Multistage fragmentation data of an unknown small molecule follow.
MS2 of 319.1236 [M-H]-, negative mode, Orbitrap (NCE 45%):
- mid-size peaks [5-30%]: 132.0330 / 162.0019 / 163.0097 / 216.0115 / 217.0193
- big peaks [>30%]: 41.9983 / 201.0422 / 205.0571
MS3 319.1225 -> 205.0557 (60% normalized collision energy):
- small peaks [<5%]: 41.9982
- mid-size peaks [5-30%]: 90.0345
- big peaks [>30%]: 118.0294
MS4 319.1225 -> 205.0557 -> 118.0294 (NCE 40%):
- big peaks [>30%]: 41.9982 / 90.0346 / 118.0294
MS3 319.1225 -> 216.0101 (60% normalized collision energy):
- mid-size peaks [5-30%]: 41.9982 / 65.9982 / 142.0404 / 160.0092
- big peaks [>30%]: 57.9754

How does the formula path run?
C15H19N4O2S- -(C6H10O2)-> C9H9N4S-
Deduce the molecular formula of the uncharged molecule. C15H20N4O2S
Identify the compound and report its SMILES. CCCSc1n[nH]c(=O)nc1Nc1ccccc1OC(C)C
